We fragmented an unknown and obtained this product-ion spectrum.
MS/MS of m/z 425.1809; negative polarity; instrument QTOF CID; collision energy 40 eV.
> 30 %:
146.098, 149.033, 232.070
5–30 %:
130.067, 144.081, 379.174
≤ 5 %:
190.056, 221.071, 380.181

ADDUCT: [M+HCOO]-
FORMULA: C19H23F3N4O
SMILES: CC1CCc2ccccc2N1CCC(=O)NCc1cn(C)nc1C(F)(F)F
